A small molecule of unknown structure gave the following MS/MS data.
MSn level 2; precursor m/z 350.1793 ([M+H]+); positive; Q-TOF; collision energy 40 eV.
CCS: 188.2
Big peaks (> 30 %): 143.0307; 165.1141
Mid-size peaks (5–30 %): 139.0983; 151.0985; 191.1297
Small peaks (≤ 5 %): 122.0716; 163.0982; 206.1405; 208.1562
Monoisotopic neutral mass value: 349.1714. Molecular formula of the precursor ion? C17H22F2N5O+. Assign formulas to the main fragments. 208.1562 C10H18N5+; 191.1297 C10H15N4+; 163.0982 C8H11N4+; 143.0307 C7H5F2O+; 139.0983 C6H11N4+; 122.0716 C6H8N3+. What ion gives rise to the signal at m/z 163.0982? C8H11N4+. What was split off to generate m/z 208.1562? C7H4F2O. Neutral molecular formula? C17H21F2N5O. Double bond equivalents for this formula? 9. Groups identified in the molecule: phenol; tertiary amine; aniline nitrogen; benzene ring; piperazine; pyrimidine; aryl fluoride. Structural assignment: CN(C)c1nccc(N2CCN(Cc3cc(F)c(O)c(F)c3)CC2)n1.
